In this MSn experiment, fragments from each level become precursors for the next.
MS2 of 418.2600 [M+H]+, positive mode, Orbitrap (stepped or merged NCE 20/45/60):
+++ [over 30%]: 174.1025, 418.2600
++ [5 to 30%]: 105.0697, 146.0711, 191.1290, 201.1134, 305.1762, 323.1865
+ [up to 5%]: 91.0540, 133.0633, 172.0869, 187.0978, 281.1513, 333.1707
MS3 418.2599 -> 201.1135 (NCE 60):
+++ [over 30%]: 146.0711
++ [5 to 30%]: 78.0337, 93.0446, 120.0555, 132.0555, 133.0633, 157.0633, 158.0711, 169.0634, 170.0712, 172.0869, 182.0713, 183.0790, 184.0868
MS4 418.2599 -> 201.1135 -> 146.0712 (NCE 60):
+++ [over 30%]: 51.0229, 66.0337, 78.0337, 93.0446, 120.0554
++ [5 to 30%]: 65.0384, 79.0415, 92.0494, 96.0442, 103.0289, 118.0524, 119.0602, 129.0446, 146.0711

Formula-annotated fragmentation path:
C25H32N5O+ -(C14H19NO)-> C11H13N4+ -(C3H5N)-> C8H8N3+
- Formula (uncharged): C25H31N5O
- Class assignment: Organoheterocyclic compounds / Piperidines
- Annotation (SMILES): C1CCCC1NC1=Nc2ncccc2NC12CCCN(C(=O)CCc1ccccc1)C2
